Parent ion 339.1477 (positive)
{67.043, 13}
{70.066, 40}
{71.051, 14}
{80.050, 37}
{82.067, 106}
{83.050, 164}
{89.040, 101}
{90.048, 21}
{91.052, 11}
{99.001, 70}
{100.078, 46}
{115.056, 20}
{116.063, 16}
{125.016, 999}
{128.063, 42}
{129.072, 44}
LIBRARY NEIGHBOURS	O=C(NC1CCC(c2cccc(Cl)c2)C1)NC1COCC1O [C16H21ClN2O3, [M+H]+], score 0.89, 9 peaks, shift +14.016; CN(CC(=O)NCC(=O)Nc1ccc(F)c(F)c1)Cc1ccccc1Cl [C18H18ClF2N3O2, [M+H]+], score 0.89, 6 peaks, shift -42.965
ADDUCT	[M+H]+
FORMULA	C17H23ClN2O3
PRECURSOR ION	C17H24ClN2O3+
SMILES	O=C(NCC1(O)CCOC1)NCC1(c2ccccc2Cl)CCC1
INSTRUMENT	Bruker timsTOF Pro 2
COLLISION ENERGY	60 eV
CCS	174.6
